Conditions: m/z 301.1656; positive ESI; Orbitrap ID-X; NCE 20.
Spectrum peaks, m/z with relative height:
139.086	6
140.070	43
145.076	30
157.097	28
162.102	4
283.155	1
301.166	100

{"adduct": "[M+H]+", "candidate_formulas": "C16H20N4O2 (-1.0 ppm), C11H20F4N4O (+3.3 ppm), C11H23F3N4S (-4.1 ppm), C13H26F2O3S (+4.2 ppm); 15 CHNOPSFCl formulas within 5 ppm", "formula": "C16H20N4O2", "fragments": "162.102 C9H12N3+, 157.097 C7H13N2O2+, 145.076 C9H9N2+, 140.070 C7H10NO2+, 139.086 C7H11N2O+", "smiles": "CC(NC(=O)C1CCN(C)C(=O)C1)c1nc2ccccc2[nH]1"}
